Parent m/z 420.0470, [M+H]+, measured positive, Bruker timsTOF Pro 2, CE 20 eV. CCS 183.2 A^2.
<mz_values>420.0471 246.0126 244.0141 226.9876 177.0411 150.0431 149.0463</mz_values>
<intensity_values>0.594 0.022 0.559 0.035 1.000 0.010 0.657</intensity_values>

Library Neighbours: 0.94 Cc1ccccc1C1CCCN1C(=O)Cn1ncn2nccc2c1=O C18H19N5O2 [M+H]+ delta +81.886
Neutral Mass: 419.0393
Formula: C17H15BrFN5O2
Precursor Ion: C17H16BrFN5O2+
Groups: amide; benzene ring; pyrrolidine; pyrazole; aryl fluoride; aryl bromide
Smiles: O=C(Cn1ncn2nccc2c1=O)N1CCCC1c1ccc(Br)c(F)c1
Name: 5-{2-[2-(4-bromo-3-fluorophenyl)pyrrolidin-1-yl]-2-oxoethyl}-4H,5H-pyrazolo[1,5-d][1,2,4]triazin-4-one
